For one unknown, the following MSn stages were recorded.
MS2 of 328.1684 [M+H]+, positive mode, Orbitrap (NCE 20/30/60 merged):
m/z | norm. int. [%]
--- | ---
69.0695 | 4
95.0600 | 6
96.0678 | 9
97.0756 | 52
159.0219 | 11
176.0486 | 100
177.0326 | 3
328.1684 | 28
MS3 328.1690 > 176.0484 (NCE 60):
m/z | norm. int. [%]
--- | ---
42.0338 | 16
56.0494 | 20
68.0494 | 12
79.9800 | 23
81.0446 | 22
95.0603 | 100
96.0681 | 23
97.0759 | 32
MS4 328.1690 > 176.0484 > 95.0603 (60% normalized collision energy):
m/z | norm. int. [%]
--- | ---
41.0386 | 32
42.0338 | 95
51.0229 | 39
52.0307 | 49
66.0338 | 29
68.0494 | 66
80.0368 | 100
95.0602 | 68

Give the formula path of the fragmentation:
C15H26N3O3S+ -(C10H16O)-> C5H10N3O2S+ -(H3NO2S)-> C5H7N2+
1. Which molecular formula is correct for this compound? C15H25N3O3S
2. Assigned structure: Cc1nn(C)cc1S(=O)(=O)NC(=O)CC1CCC(C)(C)CC1
